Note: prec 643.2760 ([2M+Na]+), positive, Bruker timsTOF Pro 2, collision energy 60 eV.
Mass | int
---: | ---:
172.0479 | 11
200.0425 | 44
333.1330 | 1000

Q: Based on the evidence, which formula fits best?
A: C17H18N4O2
Q: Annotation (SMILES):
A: Cc1nccc(C(=O)NCC(=O)N2CCCc3ccccc32)n1
